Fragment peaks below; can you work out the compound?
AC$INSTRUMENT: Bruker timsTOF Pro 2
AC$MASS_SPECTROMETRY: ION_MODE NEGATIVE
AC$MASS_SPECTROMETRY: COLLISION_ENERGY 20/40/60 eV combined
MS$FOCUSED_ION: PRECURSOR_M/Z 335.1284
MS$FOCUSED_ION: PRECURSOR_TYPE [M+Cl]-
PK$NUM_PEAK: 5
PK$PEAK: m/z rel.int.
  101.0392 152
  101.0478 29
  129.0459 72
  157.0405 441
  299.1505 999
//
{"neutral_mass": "300.1586", "precursor_ion": "C16H20ClN4O2-", "fragments": "299.1505 C16H19N4O2-; 157.0405 C9H5N2O-; 129.0459 C8H5N2-", "neutral_losses": "ClH (hydrogen chloride) to 299.1505", "formula": "C16H20N4O2", "rdbe": "9", "groups": "amide; benzene ring; piperidine; pyrazole", "smiles": "NC(=O)CC1CCCN(C(=O)Cc2n[nH]c3ccccc23)C1"}
